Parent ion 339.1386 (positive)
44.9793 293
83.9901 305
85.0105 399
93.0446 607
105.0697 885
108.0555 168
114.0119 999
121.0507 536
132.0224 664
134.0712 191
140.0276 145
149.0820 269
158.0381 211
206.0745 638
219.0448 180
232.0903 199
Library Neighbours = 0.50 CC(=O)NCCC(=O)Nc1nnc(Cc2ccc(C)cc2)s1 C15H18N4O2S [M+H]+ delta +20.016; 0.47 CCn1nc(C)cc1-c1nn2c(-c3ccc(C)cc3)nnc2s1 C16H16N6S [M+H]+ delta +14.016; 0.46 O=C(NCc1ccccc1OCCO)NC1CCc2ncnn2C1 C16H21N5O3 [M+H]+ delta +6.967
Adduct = [M+H]+
Candidate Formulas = C17H18N6S (-0.1 ppm), C13H23FN2O5S (+0.5 ppm), C14H27O5PS (-1.1 ppm), C16H22F4OS (-4.2 ppm); 32 CHNOPSFCl formulas within 5 ppm
Formula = C17H18N6S
Fragments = 219.0448 C8H7N6S+, 105.0697 C8H9+, 93.0446 C5H5N2+
Groups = benzene ring; pyrazole
Smiles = CCn1nc(C)cc1-c1nn2c(Cc3ccccc3C)nnc2s1
Instrument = Orbitrap ID-X
Collision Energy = NCE 60
